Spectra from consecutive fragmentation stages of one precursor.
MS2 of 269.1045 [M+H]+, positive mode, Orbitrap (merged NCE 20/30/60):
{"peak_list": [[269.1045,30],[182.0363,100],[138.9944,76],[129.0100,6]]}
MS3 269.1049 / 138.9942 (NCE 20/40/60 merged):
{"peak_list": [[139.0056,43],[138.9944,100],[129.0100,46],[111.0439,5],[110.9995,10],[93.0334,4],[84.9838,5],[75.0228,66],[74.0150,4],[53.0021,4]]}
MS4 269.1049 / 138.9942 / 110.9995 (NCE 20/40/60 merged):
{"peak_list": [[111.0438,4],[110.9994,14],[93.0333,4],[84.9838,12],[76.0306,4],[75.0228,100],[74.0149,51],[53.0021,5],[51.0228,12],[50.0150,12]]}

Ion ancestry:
C13H18ClN2O2+, minus C6H14N2O gives C7H4ClO+, minus CO gives C6H4Cl+
{"formula": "C13H17ClN2O2", "class": "Benzoic acids and derivatives", "name": "moclobemide", "smiles": "O=C(NCCN1CCOCC1)c1ccc(Cl)cc1"}
